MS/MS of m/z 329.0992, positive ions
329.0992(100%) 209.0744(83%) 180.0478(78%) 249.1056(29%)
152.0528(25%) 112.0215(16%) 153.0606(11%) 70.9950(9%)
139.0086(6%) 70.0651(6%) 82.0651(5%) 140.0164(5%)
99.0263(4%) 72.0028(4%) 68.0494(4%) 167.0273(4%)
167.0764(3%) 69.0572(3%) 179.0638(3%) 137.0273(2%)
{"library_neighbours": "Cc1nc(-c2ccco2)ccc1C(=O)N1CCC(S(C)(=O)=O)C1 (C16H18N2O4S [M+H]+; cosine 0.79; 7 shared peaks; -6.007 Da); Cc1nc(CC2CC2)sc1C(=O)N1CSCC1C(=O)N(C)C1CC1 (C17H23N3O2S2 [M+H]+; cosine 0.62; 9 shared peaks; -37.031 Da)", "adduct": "[M+H]+", "candidate_formulas": "C14H17F5OS (-0.3 ppm), C14H20N2O3S2 (+1.2 ppm), C11H21O9P (-1.2 ppm), C11H13FN6O5 (-3.7 ppm), C9H12F4N6O3 (+3.7 ppm); 40 CHNOPSFCl formulas within 5 ppm", "formula": "C14H20N2O3S2", "fragments": "249.1056 C13H17N2OS+; 209.0744 C10H13N2OS+; 180.0478 C9H10NOS+; 153.0606 C8H11NS+; 152.0528 C8H10NS+; 139.0086 C6H5NOS+; 112.0215 C5H6NS+; 70.9950 C3H3S+", "diagnostic_ions": "70.0651 = pyrrolinium (proline/pyrrolidine immonium)", "smiles": "Cc1nc(CC2CC2)sc1C(=O)N1CCC(S(C)(=O)=O)C1", "instrument": "Orbitrap ID-X", "collision_energy": "NCE 20/45/60 merged"}
